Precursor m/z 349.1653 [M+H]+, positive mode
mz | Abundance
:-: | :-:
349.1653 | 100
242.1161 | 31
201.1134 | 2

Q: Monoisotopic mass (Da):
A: 348.1586
Q: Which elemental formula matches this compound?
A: C20H20N4O2
Q: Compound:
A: 5-{5-[(3-METHYLPHENOXY)METHYL]-1,2,4-OXADIAZOL-3-YL}-1-PROPYL-1H-1,3-BENZODIAZOLE
Q: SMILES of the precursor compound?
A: CCCn1cnc2cc(-c3noc(COc4cccc(C)c4)n3)ccc21
Q: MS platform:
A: Orbitrap ID-X
Q: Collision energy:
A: NCE 20
